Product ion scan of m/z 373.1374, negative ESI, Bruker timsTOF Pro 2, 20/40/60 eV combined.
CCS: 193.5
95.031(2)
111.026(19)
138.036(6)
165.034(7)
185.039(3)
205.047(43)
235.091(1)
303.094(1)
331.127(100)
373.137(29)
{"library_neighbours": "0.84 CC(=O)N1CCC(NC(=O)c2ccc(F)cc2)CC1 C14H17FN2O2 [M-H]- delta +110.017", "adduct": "[M-H]-", "neutral_mass": "374.1442", "candidate_formulas": "C11H23FN4O9 (-0.6 ppm), C20H20F2N2O3 (+1.3 ppm), C17H24ClF5O (+2.9 ppm), C12H25ClF2N6OS (-5.4 ppm); 101 CHNOPSFCl formulas within 10 ppm", "formula": "C20H20F2N2O3", "precursor_ion": "C20H19F2N2O3-", "fragments": "331.127 C18H17F2N2O2-, 205.047 C12H7F2O-, 165.034 C12H5O-", "name": "(2R)-1-acetyl-N-{[3-fluoro-4-(2-fluorophenoxy)phenyl]methyl}pyrrolidine-2-carboxamide", "smiles": "CC(=O)N1CCCC1C(=O)NCc1ccc(Oc2ccccc2F)c(F)c1"}
